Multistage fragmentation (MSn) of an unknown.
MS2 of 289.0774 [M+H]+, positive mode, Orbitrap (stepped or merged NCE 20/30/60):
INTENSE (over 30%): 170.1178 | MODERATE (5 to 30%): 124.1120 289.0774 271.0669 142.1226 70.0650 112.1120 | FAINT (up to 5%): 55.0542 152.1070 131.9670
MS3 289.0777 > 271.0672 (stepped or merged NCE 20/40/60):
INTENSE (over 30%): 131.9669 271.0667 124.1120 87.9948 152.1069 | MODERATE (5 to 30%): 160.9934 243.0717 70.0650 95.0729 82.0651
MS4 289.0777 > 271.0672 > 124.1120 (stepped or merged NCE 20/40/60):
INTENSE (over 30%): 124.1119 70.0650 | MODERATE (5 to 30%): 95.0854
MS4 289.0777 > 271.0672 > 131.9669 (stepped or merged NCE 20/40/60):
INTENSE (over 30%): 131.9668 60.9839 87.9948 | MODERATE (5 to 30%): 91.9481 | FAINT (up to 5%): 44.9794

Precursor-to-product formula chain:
C12H18ClN2O2S+ -(H2O)-> C12H16ClN2OS+ -(C4H2ClNOS)-> C8H14N+
C12H18ClN2O2S+ -(H2O)-> C12H16ClN2OS+ -(C8H13NO)-> C4H3ClNS+
formula: C12H17ClN2O2S
smiles: CCC1(C(=O)O)CCN(Cc2ncc(Cl)s2)CC1
